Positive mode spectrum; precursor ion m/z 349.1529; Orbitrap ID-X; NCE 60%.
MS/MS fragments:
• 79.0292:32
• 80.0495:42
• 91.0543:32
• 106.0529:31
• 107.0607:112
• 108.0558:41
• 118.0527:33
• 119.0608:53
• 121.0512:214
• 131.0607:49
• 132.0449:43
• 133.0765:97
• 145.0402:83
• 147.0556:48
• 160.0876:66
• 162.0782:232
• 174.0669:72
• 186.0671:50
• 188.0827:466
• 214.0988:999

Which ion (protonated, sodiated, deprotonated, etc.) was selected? [M+H]+
Monoisotopic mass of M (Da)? 348.1447
Determine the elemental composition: C17H16N8O
Product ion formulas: 214.0988 C12H12N3O+; 188.0827 C10H10N3O+; 162.0782 C7H8N5+
Structural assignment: c1coc(-c2ccc(N3CCN(c4ccc5nncn5n4)CC3)nn2)c1
